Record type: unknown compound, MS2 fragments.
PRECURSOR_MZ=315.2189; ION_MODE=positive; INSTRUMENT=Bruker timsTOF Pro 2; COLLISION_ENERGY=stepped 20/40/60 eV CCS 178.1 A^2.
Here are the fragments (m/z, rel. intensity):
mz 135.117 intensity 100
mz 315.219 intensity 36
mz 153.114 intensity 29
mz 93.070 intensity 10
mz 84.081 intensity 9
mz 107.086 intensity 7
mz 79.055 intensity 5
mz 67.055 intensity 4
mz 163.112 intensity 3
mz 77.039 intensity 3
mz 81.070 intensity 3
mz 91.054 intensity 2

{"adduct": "[M+H]+", "neutral_mass": "314.2107", "precursor_ion": "C18H27N4O+", "fragments": "163.112 C11H15O+; 153.114 C7H13N4+; 135.117 C10H15+; 107.086 C8H11+; 93.070 C7H9+; 84.081 C5H10N+; 79.055 C6H7+; 67.055 C5H7+", "diagnostic_ions": "84.081 = tetrahydropyridinium (piperidine type)", "formula": "C18H26N4O", "rdbe": "8", "groups": "amide; piperidine", "smiles": "O=C(C1C2CC3CC(C2)CC1C3)N1CCC(n2cncn2)CC1", "name": "1-(adamantane-2-carbonyl)-4-(1H-1,2,4-triazol-1-yl)piperidine"}
